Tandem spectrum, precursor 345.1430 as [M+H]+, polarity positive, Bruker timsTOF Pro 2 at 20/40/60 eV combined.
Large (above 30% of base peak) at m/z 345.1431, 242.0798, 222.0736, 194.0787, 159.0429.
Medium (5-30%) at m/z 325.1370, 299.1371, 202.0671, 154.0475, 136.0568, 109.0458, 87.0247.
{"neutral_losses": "FH (hydrogen fluoride) to 325.1370", "formula": "C16H19F3N2O3", "smiles": "CC(C)(O)C(=O)NC1CC(=O)N(Cc2ccccc2C(F)(F)F)C1"}
